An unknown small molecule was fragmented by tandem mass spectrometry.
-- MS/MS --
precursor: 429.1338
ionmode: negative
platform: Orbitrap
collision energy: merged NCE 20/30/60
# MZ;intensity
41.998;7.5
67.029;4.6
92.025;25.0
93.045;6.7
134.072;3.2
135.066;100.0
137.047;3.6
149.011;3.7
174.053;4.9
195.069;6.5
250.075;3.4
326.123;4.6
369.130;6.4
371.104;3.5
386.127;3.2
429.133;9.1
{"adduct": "[M-H]-", "neutral_mass": "430.1423", "precursor_ion": "C19H21N6O4S-", "fragments": "369.130 C17H17N6O4-, 250.075 C10H12N5OS-, 41.998 CNO-", "diagnostic_ions": "41.998 = cyanate", "formula": "C19H22N6O4S", "rdbe": "12", "groups": "amide, methoxy, aniline nitrogen, thioether, benzene ring, pyrimidine", "name": "N-(3,4-DIMETHOXYPHENYL)-2-[3-OXO-7-(THIOMORPHOLIN-4-YL)-2H,3H-[1,2,4]TRIAZOLO[4,3-A]PYRIMIDIN-2-YL]ACETAMIDE", "smiles": "COc1ccc(NC(=O)Cn2nc3nc(N4CCSCC4)ccn3c2=O)cc1OC"}
